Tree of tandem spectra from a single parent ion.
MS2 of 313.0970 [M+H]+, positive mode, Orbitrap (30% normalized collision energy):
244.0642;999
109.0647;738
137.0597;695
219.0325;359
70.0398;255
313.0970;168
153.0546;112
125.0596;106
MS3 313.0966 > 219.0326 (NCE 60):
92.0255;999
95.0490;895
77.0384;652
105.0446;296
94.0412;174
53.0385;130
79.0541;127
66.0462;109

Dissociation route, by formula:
C12H17N4O4S+ -(C3H10O3)-> C9H7N4OS+
Q: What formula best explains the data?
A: C12H16N4O4S
Q: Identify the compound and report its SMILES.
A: COc1ccc(S(=O)(=O)NCCn2cncn2)cc1OC
